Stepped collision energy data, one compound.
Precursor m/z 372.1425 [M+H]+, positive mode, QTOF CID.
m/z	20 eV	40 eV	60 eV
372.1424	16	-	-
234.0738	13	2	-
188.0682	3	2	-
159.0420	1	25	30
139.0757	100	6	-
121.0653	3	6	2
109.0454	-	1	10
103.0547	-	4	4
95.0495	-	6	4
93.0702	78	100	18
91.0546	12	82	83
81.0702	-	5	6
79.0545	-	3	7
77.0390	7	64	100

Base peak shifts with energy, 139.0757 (C8H11O2+) first, then 77.0390 (C6H5+) at the top of the ramp.
- State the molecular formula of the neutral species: C18H20F3NO4
- Connectivity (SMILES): C1COCCC12CC2C(=O)N(CC(=O)O)Cc1ccc(C(F)(F)F)cc1
